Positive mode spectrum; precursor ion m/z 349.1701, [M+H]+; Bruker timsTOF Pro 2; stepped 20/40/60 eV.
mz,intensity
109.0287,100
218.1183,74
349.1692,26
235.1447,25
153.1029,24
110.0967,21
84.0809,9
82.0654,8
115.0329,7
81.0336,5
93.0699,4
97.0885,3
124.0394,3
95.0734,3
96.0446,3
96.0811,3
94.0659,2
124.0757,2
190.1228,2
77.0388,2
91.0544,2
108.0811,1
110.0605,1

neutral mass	348.1620
candidate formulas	C17H24N4O2S (+2.4 ppm), C11H26F2N4O4S (-4.2 ppm), C10H21FN10OS (+6.8 ppm), C17H21FN4O3 (+8.8 ppm); 55 CHNOPSFCl formulas within 10 ppm
formula	C17H24N4O2S
smiles	C(=O)(c1ccc(CSc2nccn2C)o1)N1CCCC(C(C)N)C1
